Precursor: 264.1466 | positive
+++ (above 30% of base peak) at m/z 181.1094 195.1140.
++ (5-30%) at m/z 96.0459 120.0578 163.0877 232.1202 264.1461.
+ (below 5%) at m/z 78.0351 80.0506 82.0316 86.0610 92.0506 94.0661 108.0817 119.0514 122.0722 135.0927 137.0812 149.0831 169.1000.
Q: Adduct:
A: [M+H]+
Q: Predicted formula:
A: C12H17N5O2
Q: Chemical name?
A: 5-[(2S,4R)-4-methoxy-1-[(3-methyl-1,2-oxazol-5-yl)methyl]pyrrolidin-2-yl]-1H-1,2,4-triazole
Q: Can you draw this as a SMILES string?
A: COC1CC(c2ncn[nH]2)N(Cc2cc(C)no2)C1
Q: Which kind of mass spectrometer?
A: Bruker timsTOF Pro 2
Q: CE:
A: stepped 20/40/60 eV
